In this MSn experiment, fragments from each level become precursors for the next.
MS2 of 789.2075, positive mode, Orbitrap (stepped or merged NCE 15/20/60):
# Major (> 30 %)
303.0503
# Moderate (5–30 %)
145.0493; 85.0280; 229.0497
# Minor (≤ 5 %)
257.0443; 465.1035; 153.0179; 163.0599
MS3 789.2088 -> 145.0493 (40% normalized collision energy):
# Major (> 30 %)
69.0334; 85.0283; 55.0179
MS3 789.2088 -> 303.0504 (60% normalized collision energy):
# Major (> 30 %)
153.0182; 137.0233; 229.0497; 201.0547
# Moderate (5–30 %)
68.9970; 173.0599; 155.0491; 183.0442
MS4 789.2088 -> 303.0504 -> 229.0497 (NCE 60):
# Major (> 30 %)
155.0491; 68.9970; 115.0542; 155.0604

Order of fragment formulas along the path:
C33H41O22+ -(C27H32O18)-> C6H9O4+
C33H41O22+ -(C18H30O15)-> C15H11O7+
Question: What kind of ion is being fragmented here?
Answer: [M+H]+
Question: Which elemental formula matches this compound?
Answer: C33H40O22
Question: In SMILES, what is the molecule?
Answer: O=c1c(OC2OC(CO)C(O)C(O)C2OC2OC(CO)C(O)C(O)C2OC2OC(CO)C(O)C(O)C2O)c(-c2ccc(O)c(O)c2)oc2cc(O)cc(O)c12
Question: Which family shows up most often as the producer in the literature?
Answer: Fabaceae
